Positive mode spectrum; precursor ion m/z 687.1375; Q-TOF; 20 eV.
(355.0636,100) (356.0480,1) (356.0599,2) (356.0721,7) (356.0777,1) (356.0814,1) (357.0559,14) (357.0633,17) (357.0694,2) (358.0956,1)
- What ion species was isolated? [2M+Na]+
- Exact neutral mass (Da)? 332.0750
- Anyone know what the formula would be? C17H17ClN2OS
- Which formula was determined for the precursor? C34H34Cl2N4NaO2S2+
